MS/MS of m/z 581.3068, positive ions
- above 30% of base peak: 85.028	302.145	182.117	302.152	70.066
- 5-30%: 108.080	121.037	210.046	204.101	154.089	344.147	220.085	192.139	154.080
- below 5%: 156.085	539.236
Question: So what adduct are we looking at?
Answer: [2M+Na]+
Question: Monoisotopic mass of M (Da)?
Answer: 279.1583
Question: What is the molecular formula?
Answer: C14H21N3O3
Question: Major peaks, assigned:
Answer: 182.117 C10H16NO2+; 121.037 C4H6N2NaO+; 108.080 C7H10N+; 85.028 C4H5O2+; 70.066 C4H8N+
Question: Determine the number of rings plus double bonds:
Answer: 6
Question: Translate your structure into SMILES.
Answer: O(CC)C1CC1C(=O)N1CCCC1c1noc(CC)n1
Question: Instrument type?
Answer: Bruker timsTOF Pro 2
Question: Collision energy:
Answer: 60 eV
Question: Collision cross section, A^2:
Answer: 245.1
